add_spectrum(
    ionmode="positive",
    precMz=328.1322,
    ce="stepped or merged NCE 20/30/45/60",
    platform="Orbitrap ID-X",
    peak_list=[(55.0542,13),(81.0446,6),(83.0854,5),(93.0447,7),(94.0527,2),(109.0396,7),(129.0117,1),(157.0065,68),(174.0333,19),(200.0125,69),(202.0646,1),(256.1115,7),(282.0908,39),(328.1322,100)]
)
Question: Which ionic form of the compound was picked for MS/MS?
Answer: [M+H]+
Question: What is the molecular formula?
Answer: C14H21N3O4S
Question: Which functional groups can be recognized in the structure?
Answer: sulfonamide; carbamate; pyridine
Question: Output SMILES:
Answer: n1ccc(NC2CCCCC2)c(S(=O)(=O)NC(=O)OCC)c1
Question: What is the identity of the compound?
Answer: ethyl [4-(cyclohexylamino)-3-pyridinyl]sulfonylcarbamate
